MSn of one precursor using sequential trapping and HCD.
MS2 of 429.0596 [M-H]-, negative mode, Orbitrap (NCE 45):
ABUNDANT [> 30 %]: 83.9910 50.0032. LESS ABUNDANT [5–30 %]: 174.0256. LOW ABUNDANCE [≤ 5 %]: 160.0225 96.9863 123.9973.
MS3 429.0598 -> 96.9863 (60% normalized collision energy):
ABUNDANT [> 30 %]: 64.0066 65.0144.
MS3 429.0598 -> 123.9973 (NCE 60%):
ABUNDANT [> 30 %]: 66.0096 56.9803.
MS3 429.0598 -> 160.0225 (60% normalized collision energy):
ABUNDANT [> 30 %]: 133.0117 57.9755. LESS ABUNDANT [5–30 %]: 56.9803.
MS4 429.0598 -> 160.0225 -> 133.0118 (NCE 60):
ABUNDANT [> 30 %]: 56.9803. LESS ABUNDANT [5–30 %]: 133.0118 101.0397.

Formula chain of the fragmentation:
C21H13N6OS2- -(C18H12N4OS)-> C3HN2S-
C21H13N6OS2- -(C12H7N5OS)-> C9H6NS- -(CHN)-> C8H5S-
1. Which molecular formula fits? C21H14N6OS2
2. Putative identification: BTSA1
3. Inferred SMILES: O=c1c(N=Nc2nccs2)c(-c2ccccc2)[nH]n1-c1nc(-c2ccccc2)cs1
